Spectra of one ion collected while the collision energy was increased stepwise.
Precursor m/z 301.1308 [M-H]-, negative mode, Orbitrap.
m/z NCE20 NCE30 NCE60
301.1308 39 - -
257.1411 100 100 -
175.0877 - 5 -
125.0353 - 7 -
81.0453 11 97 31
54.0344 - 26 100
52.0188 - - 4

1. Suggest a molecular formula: C15H18N4O3
2. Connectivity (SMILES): Cc1c(NC(=O)c2c(C(=O)O)cnn2C)cccc1N(C)C
